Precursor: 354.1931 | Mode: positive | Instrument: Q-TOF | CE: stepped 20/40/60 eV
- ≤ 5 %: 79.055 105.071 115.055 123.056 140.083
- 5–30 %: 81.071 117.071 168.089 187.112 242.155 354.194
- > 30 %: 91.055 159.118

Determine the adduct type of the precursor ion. [M+H]+. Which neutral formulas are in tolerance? C19H23N5O2 (+1.8 ppm), C13H25F2N5O4 (-4.6 ppm), C17H33Cl2NO2 (-8.5 ppm); 35 CHNOPSFCl formulas within 10 ppm. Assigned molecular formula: C19H23N5O2. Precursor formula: C19H24N5O2+. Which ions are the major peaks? 242.155 C16H20NO+, 187.112 C13H15O+, 168.089 C6H10N5O+, 159.118 C12H15+, 117.071 C9H9+, 91.055 C7H7+, 81.071 C6H9+. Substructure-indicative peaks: 91.055 = benzyl/tropylium. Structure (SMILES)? NC(=O)c1cn(C2CN(C(=O)C3CCC(c4ccccc4)CC3)C2)nn1. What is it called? 1-[1-(4-phenylcyclohexanecarbonyl)azetidin-3-yl]-1H-1,2,3-triazole-4-carboxamide.
